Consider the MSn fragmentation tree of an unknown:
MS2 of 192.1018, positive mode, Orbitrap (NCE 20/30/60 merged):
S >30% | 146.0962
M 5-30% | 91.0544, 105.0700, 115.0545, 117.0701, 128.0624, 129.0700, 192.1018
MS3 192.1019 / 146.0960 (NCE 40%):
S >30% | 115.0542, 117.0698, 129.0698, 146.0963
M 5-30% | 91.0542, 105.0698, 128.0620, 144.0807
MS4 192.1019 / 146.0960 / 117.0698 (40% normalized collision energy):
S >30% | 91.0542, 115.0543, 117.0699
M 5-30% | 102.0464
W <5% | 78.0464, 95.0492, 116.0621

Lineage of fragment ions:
C11H14NO2+, minus CH2O2 gives C10H12N+, minus CH3N gives C9H9+
{"adduct": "[M+H]+", "formula": "C11H13NO2", "smiles": "O=C(O)C1NCCC1c1ccccc1"}
